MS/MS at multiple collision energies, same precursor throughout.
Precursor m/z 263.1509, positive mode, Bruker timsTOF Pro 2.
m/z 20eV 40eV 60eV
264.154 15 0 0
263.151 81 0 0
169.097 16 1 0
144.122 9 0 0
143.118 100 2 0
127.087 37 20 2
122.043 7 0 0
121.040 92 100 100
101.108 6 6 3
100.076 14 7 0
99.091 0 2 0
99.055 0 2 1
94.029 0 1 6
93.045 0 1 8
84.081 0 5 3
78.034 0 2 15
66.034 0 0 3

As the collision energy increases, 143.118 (C7H15N2O+) gives way to 121.040 (C6H5N2O+) as the dominant ion.
Ion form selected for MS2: [M+H]+
Which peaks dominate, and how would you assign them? 169.097 C8H13N2O2+; 143.118 C7H15N2O+; 127.087 C6H11N2O+; 121.040 C6H5N2O+; 100.076 C5H10NO+; 78.034 C5H4N+
From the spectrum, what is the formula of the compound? C13H18N4O2
Annotated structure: C1CN(C(=O)Nc2cccnc2)CCCN1C(C)=O
Exam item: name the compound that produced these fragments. 4-acetyl-N-(pyridin-3-yl)-1,4-diazepane-1-carboxamide
